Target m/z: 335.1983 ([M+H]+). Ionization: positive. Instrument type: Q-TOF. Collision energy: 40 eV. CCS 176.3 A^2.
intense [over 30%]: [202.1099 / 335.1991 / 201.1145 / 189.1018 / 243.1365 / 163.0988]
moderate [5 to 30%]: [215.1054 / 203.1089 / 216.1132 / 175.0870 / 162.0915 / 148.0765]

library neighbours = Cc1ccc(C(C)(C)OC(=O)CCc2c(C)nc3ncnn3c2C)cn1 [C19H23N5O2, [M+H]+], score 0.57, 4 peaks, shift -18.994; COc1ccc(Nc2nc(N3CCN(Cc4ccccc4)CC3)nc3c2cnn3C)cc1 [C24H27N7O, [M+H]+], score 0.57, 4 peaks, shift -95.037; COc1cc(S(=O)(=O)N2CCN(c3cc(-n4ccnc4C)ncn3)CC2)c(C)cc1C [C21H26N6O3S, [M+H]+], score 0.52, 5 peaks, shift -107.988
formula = C19H22N6
neutral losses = C7H8 (toluene) to 243.1365
smiles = Cc1cc(N)n(-c2cc(N3CCCC3Cc3ccccc3)ncn2)n1
